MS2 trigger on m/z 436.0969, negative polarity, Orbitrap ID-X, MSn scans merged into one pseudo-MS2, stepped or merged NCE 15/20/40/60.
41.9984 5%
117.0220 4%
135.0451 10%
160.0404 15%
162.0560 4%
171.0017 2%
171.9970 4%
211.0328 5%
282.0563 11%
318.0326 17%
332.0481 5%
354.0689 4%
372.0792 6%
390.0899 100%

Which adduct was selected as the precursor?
[M+HCOO]-
Q: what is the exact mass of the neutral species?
391.0987
Which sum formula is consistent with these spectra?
C20H19ClFNO4
What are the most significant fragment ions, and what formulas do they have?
390.0899 C20H18ClFNO4-; 160.0404 C9H6NO2-; 135.0451 C8H7O2-
What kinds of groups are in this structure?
amide, ketone, alcohol, benzene ring, aryl fluoride, aryl chloride
Identify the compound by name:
Tonabersat
Putative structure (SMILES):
Fc1ccc(C(=O)NC2c3cc(C(C)=O)ccc3OC(C)(C)C2O)cc1Cl
